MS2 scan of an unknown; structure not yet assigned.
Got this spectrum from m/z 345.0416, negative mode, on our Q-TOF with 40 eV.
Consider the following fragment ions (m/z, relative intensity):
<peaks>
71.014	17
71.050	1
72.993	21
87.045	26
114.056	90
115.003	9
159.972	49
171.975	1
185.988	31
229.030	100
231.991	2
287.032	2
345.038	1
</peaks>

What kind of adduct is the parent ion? [M-H]-. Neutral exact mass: 346.0487. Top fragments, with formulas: 229.030 C10H11Cl2N2-; 159.972 C6H4Cl2N-; 114.056 C5H8NO2-. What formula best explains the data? C14H16Cl2N2O4. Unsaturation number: 7. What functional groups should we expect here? carboxylic acid, amide, aniline nitrogen, benzene ring, piperazine, aryl chloride. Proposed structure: O=C(O)COCC(=O)N1CCN(c2ccc(Cl)cc2Cl)CC1.
